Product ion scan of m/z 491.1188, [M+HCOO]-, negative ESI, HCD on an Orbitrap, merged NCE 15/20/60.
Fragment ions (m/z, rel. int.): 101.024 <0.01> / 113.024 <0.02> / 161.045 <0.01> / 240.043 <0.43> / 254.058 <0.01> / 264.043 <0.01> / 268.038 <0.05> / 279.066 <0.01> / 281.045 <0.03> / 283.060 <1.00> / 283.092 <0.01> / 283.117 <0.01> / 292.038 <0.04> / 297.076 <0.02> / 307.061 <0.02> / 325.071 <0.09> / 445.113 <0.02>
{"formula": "C22H22O10", "name": "Rheochrysin", "smiles": "COc1cc(OC2OC(CO)C(O)C(O)C2O)c2c(c1)C(=O)c1cc(C)cc(O)c1C2=O", "reported_from": "Fallopia multiflora, Dermocybe canaria, Rheum webbianum and 3 more"}
